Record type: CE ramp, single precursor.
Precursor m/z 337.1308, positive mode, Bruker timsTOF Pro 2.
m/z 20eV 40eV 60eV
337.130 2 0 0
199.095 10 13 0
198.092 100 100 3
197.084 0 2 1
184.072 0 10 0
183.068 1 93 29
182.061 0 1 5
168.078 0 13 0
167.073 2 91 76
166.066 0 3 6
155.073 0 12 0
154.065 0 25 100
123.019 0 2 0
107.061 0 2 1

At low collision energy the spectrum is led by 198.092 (C13H12NO+); at high energy, 154.065 (C11H8N+) takes over.
The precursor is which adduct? [M+H]+. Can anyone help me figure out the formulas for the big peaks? 198.092 C13H12NO+, 183.068 C10H7N4+, 167.073 C12H9N+, 155.073 C11H9N+, 154.065 C11H8N+. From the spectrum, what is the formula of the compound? C18H16N4O3. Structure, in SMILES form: COc1ccccc1C(NC(=O)c1ccc(=O)[nH]n1)c1ccccn1.
